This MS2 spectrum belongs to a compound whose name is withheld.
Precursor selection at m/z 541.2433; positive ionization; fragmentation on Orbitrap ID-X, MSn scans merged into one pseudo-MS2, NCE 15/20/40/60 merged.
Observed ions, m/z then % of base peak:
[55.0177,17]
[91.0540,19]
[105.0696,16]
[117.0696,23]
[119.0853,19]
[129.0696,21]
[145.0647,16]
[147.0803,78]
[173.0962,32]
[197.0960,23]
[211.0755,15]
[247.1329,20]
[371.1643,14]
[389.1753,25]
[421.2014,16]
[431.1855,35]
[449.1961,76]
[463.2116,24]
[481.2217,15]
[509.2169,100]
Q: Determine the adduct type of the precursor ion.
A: [M+H]+
Q: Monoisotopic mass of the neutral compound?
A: 540.2359
Q: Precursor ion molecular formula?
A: C30H37O9+
Q: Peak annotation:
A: 509.2169 C29H33O8+; 449.1961 C27H29O6+; 431.1855 C27H27O5+; 173.0962 C12H13O+; 147.0803 C10H11O+
Q: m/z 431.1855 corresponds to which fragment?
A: C27H27O5+
Q: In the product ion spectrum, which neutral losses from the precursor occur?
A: CH4O (methanol) to 509.2169
Q: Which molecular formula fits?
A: C30H36O9
Q: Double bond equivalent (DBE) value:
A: 13
Q: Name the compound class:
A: Triterpenoids
Q: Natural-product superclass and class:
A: Terpenoids; Triterpenoids
Q: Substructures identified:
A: ester; ketone; methoxy; furan
Q: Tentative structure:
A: o1ccc(C2CC3OC4C(OC(C)=O)C5C(C)(C(=O)OC)C=CC(=O)C5(C)C(CC(=O)OC)C4(C)C3=C2C)c1
Q: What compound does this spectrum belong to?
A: Nimbin
Q: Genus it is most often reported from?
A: Azadirachta
